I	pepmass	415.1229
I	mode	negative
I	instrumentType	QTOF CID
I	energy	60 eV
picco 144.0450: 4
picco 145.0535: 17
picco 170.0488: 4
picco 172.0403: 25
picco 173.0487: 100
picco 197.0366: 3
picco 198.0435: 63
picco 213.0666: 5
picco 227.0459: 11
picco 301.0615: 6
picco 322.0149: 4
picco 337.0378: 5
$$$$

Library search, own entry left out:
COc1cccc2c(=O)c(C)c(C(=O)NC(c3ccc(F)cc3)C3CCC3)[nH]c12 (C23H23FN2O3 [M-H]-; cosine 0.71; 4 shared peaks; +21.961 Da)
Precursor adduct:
[M-H]-
Which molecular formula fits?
C22H22ClFN2O3
Output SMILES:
c1(F)cc(Cl)ccc1C(NC(=O)c1[nH]c2c(OC)cccc2c(=O)c1C)C(C)C
